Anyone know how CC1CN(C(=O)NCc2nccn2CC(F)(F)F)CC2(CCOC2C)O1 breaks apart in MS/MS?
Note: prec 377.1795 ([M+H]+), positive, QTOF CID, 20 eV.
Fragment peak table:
163.0485 4 "C6H6F3N2+"
172.1339 28 "C9H18NO2+"
206.0545 100 "C7H7F3N3O+"
377.1801 17 "C16H24F3N4O3+"
